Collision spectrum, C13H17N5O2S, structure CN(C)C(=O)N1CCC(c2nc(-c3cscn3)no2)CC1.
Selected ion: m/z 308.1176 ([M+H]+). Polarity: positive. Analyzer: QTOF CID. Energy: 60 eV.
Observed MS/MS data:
67.055	267
72.046	999
82.067	172
96.986	194
123.997	276
126.013	365
138.013	226
151.992	774
